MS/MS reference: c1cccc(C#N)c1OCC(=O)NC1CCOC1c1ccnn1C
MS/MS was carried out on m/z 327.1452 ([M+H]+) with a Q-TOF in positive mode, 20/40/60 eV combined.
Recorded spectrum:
327.1459;100 (C17H19N4O3+)
245.0930;35 (C13H13N2O3+)
309.1357;22 (C17H17N4O2+)
151.0883;21 (C8H11N2O+)
297.1360;17 (C16H17N4O2+)
132.0452;12 (C8H6NO+)
95.0620;11 (C5H7N2+)
190.0983;9 (C10H12N3O+)
133.0771;8 (C8H9N2+)
150.1036;8 (C8H12N3+)
191.1061;8
102.0351;8 (C7H4N+)
CCS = 172.6
